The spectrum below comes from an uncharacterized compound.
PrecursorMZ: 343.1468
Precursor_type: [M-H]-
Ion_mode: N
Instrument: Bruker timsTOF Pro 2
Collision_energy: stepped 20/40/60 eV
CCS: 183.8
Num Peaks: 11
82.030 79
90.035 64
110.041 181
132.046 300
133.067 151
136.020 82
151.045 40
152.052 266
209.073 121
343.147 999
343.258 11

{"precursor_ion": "C19H20FN2O3-", "formula": "C19H21FN2O3", "rdbe": "10", "groups": "amide, methoxy, benzene ring, aryl fluoride", "smiles": "C(C)(C)(NC(=O)c1cc(NC(C)=O)ccc1F)c1ccccc1OC"}
